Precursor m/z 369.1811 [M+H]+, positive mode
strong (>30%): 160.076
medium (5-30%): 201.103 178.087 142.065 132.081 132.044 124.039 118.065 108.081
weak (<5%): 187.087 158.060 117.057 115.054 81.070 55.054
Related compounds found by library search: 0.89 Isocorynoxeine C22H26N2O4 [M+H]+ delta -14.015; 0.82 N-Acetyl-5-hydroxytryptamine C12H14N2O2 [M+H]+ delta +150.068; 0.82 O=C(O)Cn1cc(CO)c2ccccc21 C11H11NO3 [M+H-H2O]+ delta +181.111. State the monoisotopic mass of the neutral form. 368.1736. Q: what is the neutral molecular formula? C21H24N2O4. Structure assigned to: Mitraphylline. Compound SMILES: COC(=O)C1=COC(C)C2CN3CCC4(C(=O)Nc5ccccc54)C3CC12. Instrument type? Orbitrap ID-X. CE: NCE 60.
